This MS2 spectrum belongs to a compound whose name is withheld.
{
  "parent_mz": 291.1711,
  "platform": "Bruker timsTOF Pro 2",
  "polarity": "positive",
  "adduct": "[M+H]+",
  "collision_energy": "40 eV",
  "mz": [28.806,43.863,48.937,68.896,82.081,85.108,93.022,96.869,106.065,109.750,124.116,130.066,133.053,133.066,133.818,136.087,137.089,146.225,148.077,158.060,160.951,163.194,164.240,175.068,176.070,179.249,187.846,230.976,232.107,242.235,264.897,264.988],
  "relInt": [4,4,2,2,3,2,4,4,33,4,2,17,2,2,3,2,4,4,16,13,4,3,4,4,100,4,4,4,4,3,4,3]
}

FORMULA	C16H22N2O3
SMILES	C1(C)(C)COCC1NC(=O)c1ccc(CNC(C)=O)cc1
